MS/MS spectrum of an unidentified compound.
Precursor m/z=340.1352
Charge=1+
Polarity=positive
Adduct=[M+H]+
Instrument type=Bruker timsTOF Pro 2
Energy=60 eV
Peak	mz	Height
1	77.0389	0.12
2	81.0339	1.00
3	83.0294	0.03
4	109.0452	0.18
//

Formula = C20H18FNO3
Smiles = O=C(COc1ccccc1)N(Cc1ccco1)Cc1ccccc1F
